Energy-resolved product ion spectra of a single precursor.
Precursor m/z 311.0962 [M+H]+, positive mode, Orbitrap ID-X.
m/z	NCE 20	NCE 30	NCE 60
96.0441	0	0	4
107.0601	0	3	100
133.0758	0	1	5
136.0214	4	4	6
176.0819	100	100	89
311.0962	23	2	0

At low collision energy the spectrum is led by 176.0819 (C9H10N3O+); at high energy, 107.0601 (C6H7N2+) takes over.
Annotated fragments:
176.0819 C9H10N3O+; 107.0601 C6H7N2+
Predicted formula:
C16H14N4OS
Structure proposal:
O=C(NC1CN(c2ccccn2)C1)c1nc2ccccc2s1
